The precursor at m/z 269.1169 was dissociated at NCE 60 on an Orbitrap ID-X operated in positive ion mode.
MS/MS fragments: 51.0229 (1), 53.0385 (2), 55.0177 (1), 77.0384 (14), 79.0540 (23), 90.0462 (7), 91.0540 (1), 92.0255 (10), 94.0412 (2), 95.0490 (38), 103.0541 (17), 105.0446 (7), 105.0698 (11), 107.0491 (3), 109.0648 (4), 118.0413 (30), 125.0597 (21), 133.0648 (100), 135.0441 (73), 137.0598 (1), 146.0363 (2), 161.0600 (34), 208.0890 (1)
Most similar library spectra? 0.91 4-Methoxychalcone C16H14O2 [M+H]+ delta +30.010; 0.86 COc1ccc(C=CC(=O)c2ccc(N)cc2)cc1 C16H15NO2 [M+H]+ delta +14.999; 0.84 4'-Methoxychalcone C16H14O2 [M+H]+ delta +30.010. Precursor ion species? [M+H]+. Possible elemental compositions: C17H16O3 (-1.2 ppm), C9H18ClFN4O2 (-2.3 ppm), C10H16N6OS (-3.8 ppm), C12H19F3OS (-4.7 ppm), C11H22Cl2N2O (-4.8 ppm); 15 CHNOPSFCl formulas within 5 ppm. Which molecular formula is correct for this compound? C17H16O3. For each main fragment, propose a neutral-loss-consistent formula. 135.0441 C8H7O2+, 133.0648 C9H9O+, 95.0490 C6H7O+. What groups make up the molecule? ketone, methoxy, benzene ring. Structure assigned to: 4,4'-Dimethoxychalcone. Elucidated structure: COc1ccc(C=CC(=O)c2ccc(OC)cc2)cc1.
